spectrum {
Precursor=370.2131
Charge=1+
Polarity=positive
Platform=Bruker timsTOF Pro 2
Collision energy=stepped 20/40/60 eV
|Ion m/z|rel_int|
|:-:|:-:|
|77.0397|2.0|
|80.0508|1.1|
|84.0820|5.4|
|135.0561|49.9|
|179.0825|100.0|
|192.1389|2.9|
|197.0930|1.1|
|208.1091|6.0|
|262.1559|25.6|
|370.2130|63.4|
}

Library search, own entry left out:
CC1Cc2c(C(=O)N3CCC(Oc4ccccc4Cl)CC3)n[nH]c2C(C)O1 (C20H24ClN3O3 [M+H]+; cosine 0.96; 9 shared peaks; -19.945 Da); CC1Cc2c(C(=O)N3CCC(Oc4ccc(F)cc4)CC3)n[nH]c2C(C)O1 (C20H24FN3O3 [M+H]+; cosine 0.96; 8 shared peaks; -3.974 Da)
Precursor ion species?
[M+H]+
Proposed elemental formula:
C21H27N3O3
Identify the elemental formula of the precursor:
C21H28N3O3+
Peak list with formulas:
262.1559 C14H20N3O2+; 208.1091 C10H14N3O2+; 179.0825 C9H11N2O2+; 135.0561 C7H7N2O+; 84.0820 C5H10N+
Propose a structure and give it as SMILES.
[nH]1nc(C(=O)N2CCC(Oc3ccc(C)cc3)CC2)c2c1C(C)OC(C)C2
